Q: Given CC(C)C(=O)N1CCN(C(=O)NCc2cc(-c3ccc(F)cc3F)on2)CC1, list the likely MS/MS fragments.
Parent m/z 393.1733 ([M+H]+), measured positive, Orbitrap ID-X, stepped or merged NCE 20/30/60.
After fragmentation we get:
+++, > 30 % at m/z 87.091 [C4H11N2+], 157.133 [C8H17N2O+].
++, 5–30 % at m/z 43.054 [C3H7+], 70.065 [C4H8N+], 113.071 [C5H9N2O+], 141.014, 237.047 [C11H7F2N2O2+].
+, ≤ 5 % at m/z 71.060 [C3H7N2+].
